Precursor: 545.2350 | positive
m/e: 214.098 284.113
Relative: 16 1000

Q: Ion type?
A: [2M+Na]+
Q: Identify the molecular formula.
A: C12H15N5O2
Q: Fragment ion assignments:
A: 284.113 C12H15N5NaO2+
Q: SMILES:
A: CC(NC(=O)c1[nH]nc2c1CCCC2)c1ncon1
Q: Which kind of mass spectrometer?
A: Bruker timsTOF Pro 2
Q: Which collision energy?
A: 40 eV
Q: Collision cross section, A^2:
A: 231.0
